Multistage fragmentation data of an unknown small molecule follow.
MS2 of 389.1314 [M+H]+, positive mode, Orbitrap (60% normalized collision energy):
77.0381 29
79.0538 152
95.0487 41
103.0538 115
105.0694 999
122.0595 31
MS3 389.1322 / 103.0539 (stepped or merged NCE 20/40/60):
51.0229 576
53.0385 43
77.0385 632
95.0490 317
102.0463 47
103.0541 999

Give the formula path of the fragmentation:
C23H21N2O2S+, minus C15H14N2O2S gives C8H7+
Formula: C23H20N2O2S
Smiles: Oc1ccc(-c2csc(=Nc3ccccc3)n2CCc2ccccc2)c(O)c1
